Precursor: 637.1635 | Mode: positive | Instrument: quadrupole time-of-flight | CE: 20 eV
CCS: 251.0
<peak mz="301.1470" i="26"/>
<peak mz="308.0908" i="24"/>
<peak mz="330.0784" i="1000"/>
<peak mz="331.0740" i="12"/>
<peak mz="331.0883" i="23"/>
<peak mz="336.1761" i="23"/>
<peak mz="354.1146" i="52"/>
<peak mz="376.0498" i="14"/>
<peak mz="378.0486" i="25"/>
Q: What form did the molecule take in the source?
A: [2M+Na]+
Q: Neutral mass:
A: 307.0878
Q: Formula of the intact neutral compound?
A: C15H17NO4S
